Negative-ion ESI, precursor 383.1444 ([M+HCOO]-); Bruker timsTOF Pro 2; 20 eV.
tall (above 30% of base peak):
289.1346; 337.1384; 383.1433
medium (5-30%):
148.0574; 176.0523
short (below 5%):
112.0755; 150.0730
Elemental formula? C17H23FN2O2S. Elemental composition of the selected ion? C18H24FN2O4S-. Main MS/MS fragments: 337.1384 C17H22FN2O2S-; 289.1346 C16H18FN2O2-; 176.0523 C10H7FNO-. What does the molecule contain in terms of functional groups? urea, thioether, benzene ring, aryl fluoride. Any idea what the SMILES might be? CSC1(CNC(=O)NC2CCc3ccc(F)cc32)CCOCC1.
